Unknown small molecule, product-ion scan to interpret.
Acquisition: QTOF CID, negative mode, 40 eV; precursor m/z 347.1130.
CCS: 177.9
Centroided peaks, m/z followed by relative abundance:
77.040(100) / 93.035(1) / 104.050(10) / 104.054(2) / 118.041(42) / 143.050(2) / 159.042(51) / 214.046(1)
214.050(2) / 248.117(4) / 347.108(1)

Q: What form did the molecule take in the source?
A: [M-H]-
Q: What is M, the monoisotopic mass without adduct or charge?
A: 348.1198
Q: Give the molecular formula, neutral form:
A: C17H15F3N4O
Q: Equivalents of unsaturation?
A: 11
Q: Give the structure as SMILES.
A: O=C(Cn1nnc2ccccc21)NCCc1ccc(C(F)(F)F)cc1
